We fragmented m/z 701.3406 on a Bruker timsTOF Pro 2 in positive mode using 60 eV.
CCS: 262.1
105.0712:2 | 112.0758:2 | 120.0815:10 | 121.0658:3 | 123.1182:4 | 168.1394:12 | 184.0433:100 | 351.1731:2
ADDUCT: [2M+H]+
FORMULA: C18H26N2O3S
SMILES: NS(=O)(=O)c1ccc(C(C)NC(=O)C2C(C=C(C)C)C2(C)C)cc1
